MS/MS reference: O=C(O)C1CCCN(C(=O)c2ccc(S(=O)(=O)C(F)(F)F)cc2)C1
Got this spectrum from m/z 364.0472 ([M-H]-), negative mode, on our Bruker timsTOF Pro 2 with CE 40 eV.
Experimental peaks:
76.032,2.2
82.961,3.6
132.958,52.5
139.993,94.3
145.026,7.2
148.040,3.9
187.100,2.8
196.008,28.4
197.015,7.4
208.989,100.0
320.058,12.1
Ion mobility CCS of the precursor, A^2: 177.8
